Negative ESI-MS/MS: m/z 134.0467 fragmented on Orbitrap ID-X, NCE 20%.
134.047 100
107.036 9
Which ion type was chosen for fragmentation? [M-H]-
Molecular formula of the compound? C5H5N5
What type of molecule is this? Purines and purine derivatives
Biosynthetic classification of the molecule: Alkaloids; Pseudoalkaloids
Putative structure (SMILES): Nc1ncnc2nc[nH]c12
Annotated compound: adenine
Has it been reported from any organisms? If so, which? Homo sapiens, Escherichia coli, Caenorhabditis elegans and 4 more
